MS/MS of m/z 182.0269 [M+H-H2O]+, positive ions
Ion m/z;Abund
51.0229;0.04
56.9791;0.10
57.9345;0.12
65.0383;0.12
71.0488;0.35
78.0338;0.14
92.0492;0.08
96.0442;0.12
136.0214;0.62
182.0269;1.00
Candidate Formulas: C6H11F2NS2 (+0.5 ppm), C8H9NO3S (-0.6 ppm), C6H3F2N5O (-1.9 ppm), C5H7F2NO5 (+4.8 ppm); 5 CHNOPSFCl formulas within 5 ppm
Formula: C8H9NO3S
Fragments: 136.0214 C7H6NS+, 71.0488 C4H7O+, 51.0229 C4H3+
Neutral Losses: CH2O2 (formic acid (or H2O + CO)) to 136.0214
Smiles: O=C(O)c1csc(C2CCCO2)n1
Instrument: Orbitrap ID-X, MSn scans merged into one pseudo-MS2
Collision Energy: NCE 20/40/45/60 merged
